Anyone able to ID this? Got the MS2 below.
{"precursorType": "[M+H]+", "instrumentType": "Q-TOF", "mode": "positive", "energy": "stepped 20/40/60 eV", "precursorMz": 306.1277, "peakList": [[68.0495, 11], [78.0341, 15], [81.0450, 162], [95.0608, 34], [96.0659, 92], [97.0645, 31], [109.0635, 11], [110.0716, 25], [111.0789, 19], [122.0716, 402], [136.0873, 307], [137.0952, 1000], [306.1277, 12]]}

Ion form [M+H]+; neutral M computed as 306.1277 - 1.0073 = 305.1204.
Mass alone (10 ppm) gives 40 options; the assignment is C15H19N3O2S, error +2.1 ppm, RDBE 8.
Interpretation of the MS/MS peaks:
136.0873 C7H10N3+, loss of C8H10O2S
122.0716 C6H8N3+, loss of C9H12O2S
81.0450 C4H5N2+, loss of C11H15NO2S
Substructures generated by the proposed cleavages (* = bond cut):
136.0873 *Cc1nnc(C2CC2)n1C
122.0716 *c1nnc(C2CC2)n1C
Best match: 3-cyclopropyl-5-{[4-(methoxymethyl)benzenesulfinyl]methyl}-4-methyl-4H-1,2,4-triazole (C15H19N3O2S), SMILES COCc1ccc(S(=O)Cc2nnc(C3CC3)n2C)cc1
A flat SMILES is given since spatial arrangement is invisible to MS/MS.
